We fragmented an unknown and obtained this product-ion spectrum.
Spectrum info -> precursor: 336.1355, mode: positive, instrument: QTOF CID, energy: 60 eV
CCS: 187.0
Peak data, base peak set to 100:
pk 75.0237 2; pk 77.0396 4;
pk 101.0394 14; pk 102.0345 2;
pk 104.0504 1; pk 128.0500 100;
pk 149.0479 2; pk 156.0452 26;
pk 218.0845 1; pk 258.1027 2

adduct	[M+H]+
neutral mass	335.1270
formula	C19H17N3O3
groups	amide, methoxy, carbamate, benzene ring, pyridine
smiles	c1cc(N(C)C(=O)OC)ccc1NC(=O)c1cccc2cccnc12
